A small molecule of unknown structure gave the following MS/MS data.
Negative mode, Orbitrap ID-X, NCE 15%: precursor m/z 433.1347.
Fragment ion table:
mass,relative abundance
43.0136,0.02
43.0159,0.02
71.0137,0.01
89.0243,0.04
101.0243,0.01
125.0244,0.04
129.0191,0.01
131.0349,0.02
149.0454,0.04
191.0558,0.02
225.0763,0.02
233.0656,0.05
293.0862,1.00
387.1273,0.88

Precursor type [M+HCOO]-; M(neutral) = 433.1347 - 44.9982 = 388.1365 Da.
Entry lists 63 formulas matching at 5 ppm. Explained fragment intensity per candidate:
C15H26F2O7S -0.6 ppm, 98%
C11H17FN10O5 -0.6 ppm, 98%
C17H24O10 -1.2 ppm, 98%
C13H20F4N4O5 -1.3 ppm, 98%
C14H16N10O4 +2.3 ppm, 98%
Coverage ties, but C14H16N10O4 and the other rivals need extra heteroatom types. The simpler C17H24O10 is right (-1.2 ppm; RDBE 6).
Formulas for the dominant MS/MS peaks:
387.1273 C17H23O10-, loss of formic acid from the adduct (CH2O2)
293.0862 C11H17O9-, loss of C7H8O3
233.0656 C9H13O7-, loss of C9H12O5
149.0454 C5H9O5-, loss of C13H16O7
125.0244 C6H5O3-, loss of C12H20O9
89.0243 C3H5O3-, loss of C15H20O9
Structural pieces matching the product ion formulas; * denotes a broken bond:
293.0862 *C1OC(COC2OCC(O)(CO)C2O)C(O)C(O)C1O
233.0656 *C(O)C(O)C(*)COC1OCC(O)(CO)C1O
149.0454 *OC1OCC(O)(CO)C1O
Class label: Organic oxygen compounds > Organooxygen compounds > Carbohydrates and carbohydrate conjugates
Spectrum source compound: C1(O)C(COC2OCC(O)(CO)C2O)OC(Oc2ccccc2)C(O)C1O, C17H24O10.
